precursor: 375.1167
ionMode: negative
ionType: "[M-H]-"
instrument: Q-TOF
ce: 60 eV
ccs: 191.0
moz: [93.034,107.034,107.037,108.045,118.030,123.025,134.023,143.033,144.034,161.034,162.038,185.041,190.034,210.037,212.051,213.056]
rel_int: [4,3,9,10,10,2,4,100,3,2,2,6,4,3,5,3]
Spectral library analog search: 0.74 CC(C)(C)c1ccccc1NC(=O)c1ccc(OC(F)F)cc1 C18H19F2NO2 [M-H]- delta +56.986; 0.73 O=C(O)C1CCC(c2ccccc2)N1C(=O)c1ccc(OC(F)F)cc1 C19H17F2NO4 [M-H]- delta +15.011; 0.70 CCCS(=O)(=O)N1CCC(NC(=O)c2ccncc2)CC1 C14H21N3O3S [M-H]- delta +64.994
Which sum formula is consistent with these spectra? C19H18F2N2O4
Peak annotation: 143.033 C7H5F2O-, 134.023 C7H4NO2-, 118.030 C7H4NO-, 108.045 C6H6NO-, 107.037 C6H5NO-
What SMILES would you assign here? COc1ccccc1N1CCC(NC(=O)c2ccc(OC(F)F)cc2)C1=O
